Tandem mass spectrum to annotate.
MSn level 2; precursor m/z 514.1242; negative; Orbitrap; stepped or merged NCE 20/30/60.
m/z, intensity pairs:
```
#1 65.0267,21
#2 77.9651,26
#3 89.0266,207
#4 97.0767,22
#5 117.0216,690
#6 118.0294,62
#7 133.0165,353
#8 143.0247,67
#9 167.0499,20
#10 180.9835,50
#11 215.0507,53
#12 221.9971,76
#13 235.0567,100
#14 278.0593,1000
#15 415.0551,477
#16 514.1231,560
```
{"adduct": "[M-H]-", "neutral_mass": "515.1326", "formula": "C25H23F2N3O5S", "rdbe": "15", "smiles": "CC(C)(C)NC(=O)NS(=O)(=O)c1cc(C#N)ccc1Oc1cccc(-c2ccc(OC(F)F)cc2)c1"}
